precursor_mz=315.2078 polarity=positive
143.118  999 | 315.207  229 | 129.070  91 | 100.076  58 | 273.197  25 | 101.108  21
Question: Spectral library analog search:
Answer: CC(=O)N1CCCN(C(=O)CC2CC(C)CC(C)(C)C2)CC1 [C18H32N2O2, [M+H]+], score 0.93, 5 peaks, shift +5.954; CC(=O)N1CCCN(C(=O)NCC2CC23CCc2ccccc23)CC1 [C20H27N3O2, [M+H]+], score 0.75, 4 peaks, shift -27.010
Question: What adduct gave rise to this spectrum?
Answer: [M+H]+
Question: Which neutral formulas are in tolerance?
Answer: C10H28FN6O2P (+3.1 ppm), C19H26N2O2 (+3.5 ppm), C16H30ClF3 (+5.4 ppm), C24H26 (-9.3 ppm); 19 CHNOPSFCl formulas within 10 ppm
Question: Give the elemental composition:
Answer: C19H26N2O2
Question: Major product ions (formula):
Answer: 143.118 C7H15N2O+; 129.070 C10H9+; 100.076 C5H10NO+
Question: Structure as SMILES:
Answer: CC(=O)N1CCCN(C(=O)CC2CCc3ccccc3C2)CC1
Question: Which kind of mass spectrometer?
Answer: Bruker timsTOF Pro 2
Question: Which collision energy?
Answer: 20 eV
Question: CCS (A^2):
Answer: 172.4
